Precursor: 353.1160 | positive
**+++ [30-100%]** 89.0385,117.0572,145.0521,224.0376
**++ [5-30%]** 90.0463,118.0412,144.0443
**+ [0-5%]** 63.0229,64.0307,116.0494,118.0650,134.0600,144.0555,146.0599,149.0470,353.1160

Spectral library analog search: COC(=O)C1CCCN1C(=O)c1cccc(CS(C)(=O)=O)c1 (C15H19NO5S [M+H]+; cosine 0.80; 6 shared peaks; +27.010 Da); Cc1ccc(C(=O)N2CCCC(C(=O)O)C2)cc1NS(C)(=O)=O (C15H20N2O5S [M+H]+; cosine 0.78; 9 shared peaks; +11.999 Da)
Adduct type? [M+H]+
Which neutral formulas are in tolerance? C16H20N2O5S (-1.6 ppm), C14H14F2N6O3 (-2.3 ppm), C15H26FO2PS2 (-2.5 ppm), C15H23F2O3PS (+3.9 ppm); 52 CHNOPSFCl formulas within 5 ppm
Which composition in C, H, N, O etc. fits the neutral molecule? C16H20N2O5S
Give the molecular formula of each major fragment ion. 224.0376 C10H10NO3S+, 145.0521 C9H7NO+, 144.0443 C9H6NO+, 134.0600 C8H8NO+, 118.0412 C8H6O+, 117.0572 C8H7N+, 90.0463 C7H6+, 89.0385 C7H5+
Which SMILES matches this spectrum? CS(=O)(=O)N1CCc2cc(C(=O)N3CCCC(C(=O)O)C3)ccc21
Instrument: Orbitrap ID-X, MSn scans merged into one pseudo-MS2
CE: stepped or merged NCE 20/30/40/60
